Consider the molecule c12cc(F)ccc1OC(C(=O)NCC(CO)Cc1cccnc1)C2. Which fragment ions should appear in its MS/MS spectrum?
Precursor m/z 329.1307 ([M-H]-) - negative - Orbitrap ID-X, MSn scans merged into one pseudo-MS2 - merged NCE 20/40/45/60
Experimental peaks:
Large (over 30%): 137.0407 [C8H6FO-]; 329.1308 [C18H18FN2O3-] | Medium (5 to 30%): 67.0189 [C4H3O-]; 89.0397 [C7H5-]; 135.0252 [C8H4FO-]; 162.0361 [C9H5FNO-] | Small (up to 5%): 41.0031 [C2HO-]; 65.0032 [C4HO-]; 111.0252 [C6H4FO-]; 115.0190 [C8H3O-]; 117.0346 [C8H5O-]; 134.0412 [C8H5FN-]; 180.0465 [C9H7FNO2-]
